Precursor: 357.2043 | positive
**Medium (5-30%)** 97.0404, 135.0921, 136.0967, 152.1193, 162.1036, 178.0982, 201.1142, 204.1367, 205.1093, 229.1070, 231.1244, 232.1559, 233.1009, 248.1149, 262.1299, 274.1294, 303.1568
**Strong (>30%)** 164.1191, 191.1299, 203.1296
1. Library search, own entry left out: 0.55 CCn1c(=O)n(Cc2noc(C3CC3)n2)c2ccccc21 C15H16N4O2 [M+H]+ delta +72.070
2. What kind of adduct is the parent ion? [M+H]+
3. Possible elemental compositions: C12H30Cl2N8 (-0.1 ppm), C18H24N6O2 (+2.7 ppm), C19H29FO5 (-8.1 ppm); 47 CHNOPSFCl formulas within 10 ppm
4. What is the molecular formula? C18H24N6O2
5. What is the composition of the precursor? C18H25N6O2+
6. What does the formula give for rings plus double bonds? 10
7. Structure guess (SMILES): CC=CCn1c(=O)c2c(nc(-n3nc(CC)cc3CC)n2C)n(C)c1=O
8. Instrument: Bruker timsTOF Pro 2
9. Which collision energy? 40 eV
10. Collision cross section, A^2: 194.7
